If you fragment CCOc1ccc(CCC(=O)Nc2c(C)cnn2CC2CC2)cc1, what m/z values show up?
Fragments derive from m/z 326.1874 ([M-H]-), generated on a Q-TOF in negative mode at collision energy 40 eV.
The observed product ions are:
s >30%:
119.050 [C8H7O-]
m 5-30%:
96.057 [C4H6N3-]; 150.104 [C8H12N3-]; 326.189 [C19H24N3O2-]
w <5%:
296.141 [C17H18N3O2-]
